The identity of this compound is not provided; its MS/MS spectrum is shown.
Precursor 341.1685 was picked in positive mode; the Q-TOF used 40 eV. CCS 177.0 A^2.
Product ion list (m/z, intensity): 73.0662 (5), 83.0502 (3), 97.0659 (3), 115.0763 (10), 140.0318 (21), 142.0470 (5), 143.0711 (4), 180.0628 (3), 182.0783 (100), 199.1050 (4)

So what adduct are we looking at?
[M+H]+
Exact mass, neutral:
340.1598
Formula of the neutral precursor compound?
C17H22F2N2O3
Which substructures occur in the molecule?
carboxylic acid; amide; aniline nitrogen; benzene ring; pyrrolidine; aryl fluoride
SMILES:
CC(C)(CC(=O)O)CC(=O)NC1CCN(c2ccc(F)cc2F)C1
